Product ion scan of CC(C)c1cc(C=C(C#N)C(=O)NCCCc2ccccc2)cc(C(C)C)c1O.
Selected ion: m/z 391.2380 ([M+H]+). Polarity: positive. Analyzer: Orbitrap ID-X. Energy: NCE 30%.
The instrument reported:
Dominant (>30%): m/z 214.0867 [C13H12NO2+]
Intermediate (5-30%): m/z 57.0697, 71.0853, 136.1120 [C9H14N+], 172.0394, 256.1337 [C16H18NO2+]
